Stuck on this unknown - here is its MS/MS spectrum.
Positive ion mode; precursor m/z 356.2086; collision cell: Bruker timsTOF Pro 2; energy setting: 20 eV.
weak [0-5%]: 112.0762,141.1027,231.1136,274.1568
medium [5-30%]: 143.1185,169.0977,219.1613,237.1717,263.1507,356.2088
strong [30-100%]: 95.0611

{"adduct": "[M+H]+", "formula": "C19H25N5O2", "smiles": "CN(Cc1cnn(C)c1)C(=O)C1CCCN(C(=O)Nc2ccccc2)C1", "name": "N3-methyl-N3-[(1-methyl-1H-pyrazol-4-yl)methyl]-N1-phenylpiperidine-1,3-dicarboxamide"}
